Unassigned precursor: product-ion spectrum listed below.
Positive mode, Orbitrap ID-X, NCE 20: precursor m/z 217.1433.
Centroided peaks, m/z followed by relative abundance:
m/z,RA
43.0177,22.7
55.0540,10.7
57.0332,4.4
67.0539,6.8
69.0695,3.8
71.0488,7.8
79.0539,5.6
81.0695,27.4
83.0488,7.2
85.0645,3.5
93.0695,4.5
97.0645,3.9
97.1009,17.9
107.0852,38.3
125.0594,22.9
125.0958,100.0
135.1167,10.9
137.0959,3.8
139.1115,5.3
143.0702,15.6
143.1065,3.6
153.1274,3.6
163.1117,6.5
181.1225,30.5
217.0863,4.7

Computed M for [M+H]+: 217.1433 - 1.0073 = 216.1360
Unambiguously C11H20O4: the only formula within 5 ppm (-0.6 ppm, RDBE 2).
Assigned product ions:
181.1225 C11H17O2+, loss of two waters (H4O2)
125.0958 C8H13O+, loss of C3H8O3
125.0594 C7H9O2+, loss of C4H12O2
107.0852 C8H11+, loss of C3H10O4
81.0695 C6H9+, loss of C5H12O4
Likely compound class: Oxolanes
Annotated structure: Homononactinic acid (C11H20O4), CCC(O)CC1CCC(C(C)C(=O)O)O1
